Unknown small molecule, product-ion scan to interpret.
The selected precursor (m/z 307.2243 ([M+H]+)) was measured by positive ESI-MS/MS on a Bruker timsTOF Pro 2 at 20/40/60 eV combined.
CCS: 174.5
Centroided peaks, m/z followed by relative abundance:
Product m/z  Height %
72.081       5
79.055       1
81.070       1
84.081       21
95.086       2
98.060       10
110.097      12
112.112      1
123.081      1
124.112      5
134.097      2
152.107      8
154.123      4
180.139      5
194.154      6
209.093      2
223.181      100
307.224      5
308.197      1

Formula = C15H26N6O
Smiles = Cn1nnnc1CN1CCCC(CC(=O)N2CCCC2)CC1
